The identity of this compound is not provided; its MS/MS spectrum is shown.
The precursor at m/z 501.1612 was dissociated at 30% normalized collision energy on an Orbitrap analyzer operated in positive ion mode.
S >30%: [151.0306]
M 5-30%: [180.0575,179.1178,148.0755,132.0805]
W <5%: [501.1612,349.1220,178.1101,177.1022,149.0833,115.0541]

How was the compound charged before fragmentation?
[M+H]+
Peak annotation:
180.0575 C10H11ClN+, 179.1178 C10H15N2O+, 151.0306 C9H8Cl+, 148.0755 C9H10NO+, 132.0805 C9H10N+
The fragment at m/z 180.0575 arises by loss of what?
C16H19NO4S
Best-fit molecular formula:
C26H29ClN2O4S
Compute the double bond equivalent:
13
In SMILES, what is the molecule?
COc1ccc(S(=O)(=O)N(CCO)c2ccccc2CN(C)CC=Cc2ccc(Cl)cc2)cc1
Compound:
kn-93
